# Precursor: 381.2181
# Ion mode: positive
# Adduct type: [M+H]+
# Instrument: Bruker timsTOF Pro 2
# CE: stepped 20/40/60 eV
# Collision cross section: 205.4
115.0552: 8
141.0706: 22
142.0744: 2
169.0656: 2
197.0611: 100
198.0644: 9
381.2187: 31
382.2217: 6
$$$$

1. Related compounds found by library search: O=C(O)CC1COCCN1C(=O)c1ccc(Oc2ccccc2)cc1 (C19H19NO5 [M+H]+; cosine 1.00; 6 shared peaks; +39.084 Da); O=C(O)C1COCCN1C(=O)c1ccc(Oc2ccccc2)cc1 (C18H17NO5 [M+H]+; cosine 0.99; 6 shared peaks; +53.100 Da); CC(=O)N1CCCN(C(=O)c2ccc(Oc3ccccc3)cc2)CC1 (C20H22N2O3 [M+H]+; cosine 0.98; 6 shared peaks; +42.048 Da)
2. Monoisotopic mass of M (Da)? 380.2100
3. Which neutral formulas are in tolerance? C23H28N2O3 (+2.2 ppm), C22H33ClO3 (-2.6 ppm), C15H29FN4O6 (+9.8 ppm); 53 CHNOPSFCl formulas within 10 ppm
4. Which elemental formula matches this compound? C23H28N2O3
5. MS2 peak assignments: 197.0611 C13H9O2+; 141.0706 C11H9+
6. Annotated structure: O=C(c1ccc(Oc2ccccc2)cc1)N1CCN(CC2CCOCC2)CC1
7. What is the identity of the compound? 1-[(oxan-4-yl)methyl]-4-(4-phenoxybenzoyl)piperazine
